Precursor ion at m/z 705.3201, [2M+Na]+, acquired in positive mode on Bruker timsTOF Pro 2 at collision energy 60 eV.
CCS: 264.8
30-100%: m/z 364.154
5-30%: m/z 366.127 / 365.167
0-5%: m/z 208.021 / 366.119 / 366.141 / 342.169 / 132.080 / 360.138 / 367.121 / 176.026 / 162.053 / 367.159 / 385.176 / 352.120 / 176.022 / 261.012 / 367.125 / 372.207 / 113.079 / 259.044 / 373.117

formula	C18H20FN5O
precursor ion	C36H40F2N10NaO2+
fragments	364.154 C18H20FN5NaO+; 132.080 C9H10N+
groups	urea; benzene ring; pyridine; pyrazole; aryl fluoride
smiles	CC(C)n1ncc2cc(NC(=O)NCCc3ccccc3F)cnc21
